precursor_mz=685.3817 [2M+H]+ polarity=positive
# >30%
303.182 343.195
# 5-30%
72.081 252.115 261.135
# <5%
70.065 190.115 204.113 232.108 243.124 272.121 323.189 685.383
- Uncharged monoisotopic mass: 342.1867
- Formula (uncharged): C16H24F2N4O2
- Label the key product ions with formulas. 261.135 C13H17N4O2+, 252.115 C12H15FN3O2+, 72.081 C4H10N+
- Functional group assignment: amide, lactam, pyrazole
- SMILES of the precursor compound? CC(C)Cn1cc(NC(=O)C2CC(=O)N(C(C)C)C2)c(C(F)F)n1
- Instrument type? Bruker timsTOF Pro 2
- Energy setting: stepped 20/40/60 eV
- Collision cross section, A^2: 259.8
